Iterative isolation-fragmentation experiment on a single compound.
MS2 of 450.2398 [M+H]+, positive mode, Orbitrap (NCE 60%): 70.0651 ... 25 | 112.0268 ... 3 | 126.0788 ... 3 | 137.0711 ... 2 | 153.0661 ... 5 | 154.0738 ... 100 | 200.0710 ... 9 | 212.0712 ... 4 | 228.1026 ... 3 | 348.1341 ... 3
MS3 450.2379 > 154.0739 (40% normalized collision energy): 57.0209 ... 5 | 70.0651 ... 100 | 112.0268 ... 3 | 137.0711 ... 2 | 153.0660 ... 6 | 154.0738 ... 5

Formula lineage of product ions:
C26H32N3O4+ -(C19H22NO2)-> C7H10N2O2+
1. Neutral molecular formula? C26H31N3O4
2. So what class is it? Organoheterocyclic compounds > Benzopyrans > 1-benzopyrans
3. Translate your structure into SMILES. C=CC(C)(C)C1(CC2NC(=O)C3CCCN3C2=O)C(=O)Nc2cc3c(cc21)C=CC(C)(C)O3
4. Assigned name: Asperversiamide H
5. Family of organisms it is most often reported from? Trichocomaceae
